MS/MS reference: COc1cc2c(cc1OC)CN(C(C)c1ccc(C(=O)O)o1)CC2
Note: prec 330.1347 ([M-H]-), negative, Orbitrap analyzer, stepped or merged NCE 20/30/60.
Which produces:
41.003	3
55.018	29
65.039	5
93.034	7
95.050	45
161.048	15
174.056	4
176.071	4
190.087	4
191.993	7
212.092	4
226.123	3
254.118	5
256.098	10
256.134	16
271.121	16
286.145	100
330.135	15
